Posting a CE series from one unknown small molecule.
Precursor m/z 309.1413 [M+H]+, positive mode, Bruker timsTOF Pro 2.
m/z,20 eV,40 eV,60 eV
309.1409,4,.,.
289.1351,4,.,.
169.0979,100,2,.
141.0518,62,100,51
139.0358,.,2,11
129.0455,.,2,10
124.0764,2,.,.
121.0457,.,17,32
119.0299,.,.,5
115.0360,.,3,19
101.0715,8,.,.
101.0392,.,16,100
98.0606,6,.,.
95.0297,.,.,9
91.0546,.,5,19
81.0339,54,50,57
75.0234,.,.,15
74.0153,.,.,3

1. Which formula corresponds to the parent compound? C16H18F2N2O2
2. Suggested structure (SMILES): CC(c1ccc(F)c(F)c1)N(C)CC(=O)NCc1ccco1
